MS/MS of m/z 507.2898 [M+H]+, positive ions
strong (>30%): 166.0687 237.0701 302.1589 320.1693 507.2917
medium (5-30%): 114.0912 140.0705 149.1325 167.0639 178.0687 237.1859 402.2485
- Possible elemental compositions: C27H42N2O5S (+2.1 ppm), C16H41F2N10O2PS (-3.0 ppm), C21H45Cl2FN4O4 (+4.6 ppm); 91 CHNOPSFCl formulas within 5 ppm
- Which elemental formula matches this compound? C27H42N2O5S
- Which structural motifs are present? lactam, ketone, alcohol, thiazole, epoxide
- Output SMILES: CC(=Cc1csc(C)n1)C1CC2OC2(C)CCCC(C)C(O)C(C)C(=O)C(C)(C)C(O)CC(=O)N1
- Name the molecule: Ixabepilone
- Instrument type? Orbitrap ID-X
- Which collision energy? NCE 20
